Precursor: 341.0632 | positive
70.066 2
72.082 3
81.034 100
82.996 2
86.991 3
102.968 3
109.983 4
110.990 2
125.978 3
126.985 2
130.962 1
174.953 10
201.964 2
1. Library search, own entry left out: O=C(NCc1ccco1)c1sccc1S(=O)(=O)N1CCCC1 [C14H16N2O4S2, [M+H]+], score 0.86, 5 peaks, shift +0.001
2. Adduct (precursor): [M+H]+
3. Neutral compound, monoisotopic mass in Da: 340.0551
4. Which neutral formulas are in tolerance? C14H16N2O4S2 (+2.3 ppm), C11H12ClF3N4O3 (+2.7 ppm), C8H19Cl2FN4O3S (+6.0 ppm), C14H10F6O3 (+7.4 ppm), C20H11F3S (+7.6 ppm); 120 CHNOPSFCl formulas within 10 ppm
5. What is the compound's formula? C14H16N2O4S2
6. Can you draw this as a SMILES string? O=C(NCc1ccoc1)c1sccc1S(=O)(=O)N1CCCC1
7. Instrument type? Bruker timsTOF Pro 2
8. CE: 60 eV
9. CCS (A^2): 173.4
